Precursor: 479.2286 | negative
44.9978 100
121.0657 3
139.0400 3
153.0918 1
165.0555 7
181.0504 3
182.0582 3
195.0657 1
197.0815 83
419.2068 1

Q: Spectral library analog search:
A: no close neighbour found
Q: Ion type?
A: [M+HCOO]-
Q: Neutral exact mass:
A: 434.2305
Q: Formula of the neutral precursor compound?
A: C24H34O7
Q: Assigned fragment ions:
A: 197.0815 C10H13O4-; 165.0555 C9H9O3-; 139.0400 C7H7O3-
Q: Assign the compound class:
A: Lipids and lipid-like molecules > Fatty Acyls > Fatty alcohols
Q: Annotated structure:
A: COc1c(C)c(C(C)(O)C(O)C(C)=CC(C)=CC2(C)OC(C)C3(C)OC23)oc(=O)c1C
Q: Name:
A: Verrucosidinol
Q: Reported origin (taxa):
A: Penicillium aurantiogriseum
Q: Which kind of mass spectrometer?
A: Orbitrap ID-X
Q: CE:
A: 20% (normalized)
